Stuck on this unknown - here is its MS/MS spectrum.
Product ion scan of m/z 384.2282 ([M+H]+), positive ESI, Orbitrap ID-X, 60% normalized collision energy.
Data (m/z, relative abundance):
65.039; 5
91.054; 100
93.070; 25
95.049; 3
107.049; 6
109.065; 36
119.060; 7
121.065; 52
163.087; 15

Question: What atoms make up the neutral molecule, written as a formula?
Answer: C22H29N3O3
Question: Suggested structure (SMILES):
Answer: COc1ccccc1CN(CC1CCCO1)C(=O)c1c2c(nn1C)CCCC2
